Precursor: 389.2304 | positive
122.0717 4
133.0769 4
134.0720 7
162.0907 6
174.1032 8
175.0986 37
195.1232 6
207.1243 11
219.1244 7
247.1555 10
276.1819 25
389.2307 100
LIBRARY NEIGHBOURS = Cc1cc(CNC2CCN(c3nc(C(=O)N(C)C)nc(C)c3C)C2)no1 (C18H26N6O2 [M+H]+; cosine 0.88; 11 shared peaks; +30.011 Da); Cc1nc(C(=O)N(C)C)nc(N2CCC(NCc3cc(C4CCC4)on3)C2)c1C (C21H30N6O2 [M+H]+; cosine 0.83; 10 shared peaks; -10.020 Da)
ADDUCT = [M+H]+
CANDIDATE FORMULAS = C19H28N6O3 (+2.2 ppm), C19H36N2O2S2 (+3.4 ppm), C14H34F2N6S2 (-6.0 ppm), C12H33N6O6P (+8.3 ppm), C17H27F3N6O (+8.4 ppm); 61 CHNOPSFCl formulas within 10 ppm
FORMULA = C19H28N6O3
SMILES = O(C)Cc1cc(CNC2CCN(c3nc(C(=O)N(C)C)nc(C)c3C)C2)no1
INSTRUMENT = Bruker timsTOF Pro 2
COLLISION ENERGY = 20/40/60 eV combined
CCS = 183.6
